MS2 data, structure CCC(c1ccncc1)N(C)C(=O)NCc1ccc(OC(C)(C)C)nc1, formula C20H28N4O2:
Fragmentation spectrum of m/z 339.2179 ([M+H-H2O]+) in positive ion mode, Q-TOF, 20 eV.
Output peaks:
(135.0557 6) (C7H7N2O+);(149.1079 5) (C9H13N2+);(191.1183 2) (C11H15N2O+);(254.1294 6) (C15H16N3O+);(283.1565 100) (C16H19N4O+);(339.2191 97) (C20H27N4O+)
